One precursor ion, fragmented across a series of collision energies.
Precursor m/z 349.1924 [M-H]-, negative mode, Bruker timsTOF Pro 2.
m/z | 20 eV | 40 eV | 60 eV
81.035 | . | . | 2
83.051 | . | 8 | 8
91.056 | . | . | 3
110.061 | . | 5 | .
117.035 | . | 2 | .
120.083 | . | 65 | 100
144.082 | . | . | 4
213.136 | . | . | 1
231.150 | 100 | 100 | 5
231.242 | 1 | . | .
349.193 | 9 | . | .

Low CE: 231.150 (C14H19N2O-) most intense. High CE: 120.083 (C8H10N-) most intense.
Q: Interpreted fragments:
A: 231.150 C14H19N2O-, 120.083 C8H10N-
Q: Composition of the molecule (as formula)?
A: C22H26N2O2
Q: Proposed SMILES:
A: C(C(=O)N1CCCC(C(=O)Nc2cc(C)ccc2C)C1)c1ccccc1
